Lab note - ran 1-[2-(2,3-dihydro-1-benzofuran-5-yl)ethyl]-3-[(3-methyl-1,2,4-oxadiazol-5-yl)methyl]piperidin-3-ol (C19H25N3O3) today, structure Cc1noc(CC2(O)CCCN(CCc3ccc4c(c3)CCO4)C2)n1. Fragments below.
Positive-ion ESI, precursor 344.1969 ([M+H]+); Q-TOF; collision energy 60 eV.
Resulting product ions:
147.0809,100;
91.0546,83;
128.0622,39;
107.0495,38;
119.0858,37;
132.0574,28;
127.0547,20;
117.0703,19;
77.0385,10;
103.0543,9;
104.0622,8;
79.0540,8
